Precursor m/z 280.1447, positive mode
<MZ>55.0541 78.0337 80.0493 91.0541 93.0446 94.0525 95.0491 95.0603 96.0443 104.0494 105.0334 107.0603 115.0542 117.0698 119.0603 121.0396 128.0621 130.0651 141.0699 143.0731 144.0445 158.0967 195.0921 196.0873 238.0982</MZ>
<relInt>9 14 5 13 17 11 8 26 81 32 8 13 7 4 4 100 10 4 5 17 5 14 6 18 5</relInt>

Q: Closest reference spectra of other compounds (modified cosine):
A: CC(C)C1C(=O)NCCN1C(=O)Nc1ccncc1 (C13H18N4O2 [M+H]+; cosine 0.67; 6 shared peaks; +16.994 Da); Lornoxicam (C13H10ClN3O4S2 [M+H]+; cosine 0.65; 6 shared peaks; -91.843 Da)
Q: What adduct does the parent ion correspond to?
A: [M+H]+
Q: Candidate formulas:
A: C9H19ClFN7 (-0.1 ppm), C17H17N3O (+0.9 ppm), C9H18F5N3O (+1.5 ppm), C7H15F2N9O (+2.4 ppm), C15H22NO2P (-5.0 ppm); 7 CHNOPSFCl formulas within 5 ppm
Q: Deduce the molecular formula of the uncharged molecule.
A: C17H17N3O
Q: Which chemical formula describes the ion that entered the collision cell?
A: C17H18N3O+
Q: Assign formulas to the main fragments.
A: 121.0396 C6H5N2O+, 107.0603 C6H7N2+, 95.0603 C5H7N2+, 93.0446 C5H5N2+, 78.0337 C5H4N+
Q: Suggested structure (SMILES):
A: CCCc1c(-c2ccccc2)[nH]n(-c2ccccn2)c1=O
Q: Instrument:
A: Orbitrap ID-X
Q: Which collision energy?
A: NCE 60%
